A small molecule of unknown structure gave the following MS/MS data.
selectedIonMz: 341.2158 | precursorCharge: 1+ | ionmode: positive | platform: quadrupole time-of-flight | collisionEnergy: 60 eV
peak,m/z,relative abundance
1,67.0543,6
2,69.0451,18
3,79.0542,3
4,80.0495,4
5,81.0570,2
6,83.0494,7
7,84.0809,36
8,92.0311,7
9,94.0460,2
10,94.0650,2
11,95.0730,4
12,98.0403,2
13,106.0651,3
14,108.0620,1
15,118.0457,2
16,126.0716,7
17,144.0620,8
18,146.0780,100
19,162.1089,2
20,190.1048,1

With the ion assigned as [M+H]+, the free molecule has mass 341.2158 - 1.0073 = 340.2085.
A 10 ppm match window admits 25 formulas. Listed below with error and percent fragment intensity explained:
C12H24N10O2 +0.5 ppm, 95%
C17H26F2N4O +3.1 ppm, 100%
C13H33N4O2PS +6.9 ppm, 94%
C10H23F3N10 +7.6 ppm, 99%
C12H29FN6O2S +8.4 ppm, 91%
Although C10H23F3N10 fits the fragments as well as C17H26F2N4O does, the formula is C17H26F2N4O (+3.1 ppm, RDBE 6).
Reading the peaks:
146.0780 C7H10F2N+, loss of C10H17N3O
144.0620 C7H8F2N+, loss of C10H19N3O
126.0716 C7H9FN+, loss of C10H18FN3O
92.0311 C3H4F2N+, loss of C14H23N3O
84.0809 C5H10N+, loss of C12H17F2N3O; tetrahydropyridinium (piperidine type)
83.0494 C5H7O+, loss of C12H20F2N4
69.0451 C3H5N2+, loss of C14H22F2N2O
Rough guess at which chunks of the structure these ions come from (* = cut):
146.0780 *C1CCN(CC(F)F)CC1
69.0451 *n1ccnc1
This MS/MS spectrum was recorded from C1(n2ccnc2)CCCC1NC(=O)CC1CCN(CC(F)F)CC1, which has the formula C17H26F2N4O.
